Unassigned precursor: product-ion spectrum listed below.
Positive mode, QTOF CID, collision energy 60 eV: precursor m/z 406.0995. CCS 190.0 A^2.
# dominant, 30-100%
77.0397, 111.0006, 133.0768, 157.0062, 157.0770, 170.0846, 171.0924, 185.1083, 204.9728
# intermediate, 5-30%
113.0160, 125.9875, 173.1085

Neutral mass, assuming [M+H]+: 406.0995 - 1.0073 = 405.0922 Da.
Elemental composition C19H20ClN3O3S (+2.1 ppm, RDBE 11), picked from 191 formulas within 10 ppm.
Here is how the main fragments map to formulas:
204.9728 C7H6ClO3S+, loss of C12H15N3
171.0924 C11H11N2+, loss of C8H10ClNO3S
133.0768 C8H9N2+, loss of C11H12ClNO3S
113.0160 C6H6Cl+, loss of C13H15N3O3S
77.0397 C6H5+, loss of C13H16ClN3O3S; phenyl
Assign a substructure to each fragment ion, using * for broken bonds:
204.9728 *S(=O)(=O)c1ccc(Cl)cc1OC
171.0924 *CCC(*)c1nc2ccccc2n1C
133.0768 *c1nc2ccccc2n1C
113.0160 *c1ccc(Cl)cc1*
Top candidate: 2-[1-(4-chloro-2-methoxybenzenesulfonyl)pyrrolidin-2-yl]-1-methyl-1H-1,3-benzodiazole, C19H20ClN3O3S, SMILES COc1cc(Cl)ccc1S(=O)(=O)N1CCCC1c1nc2ccccc2n1C
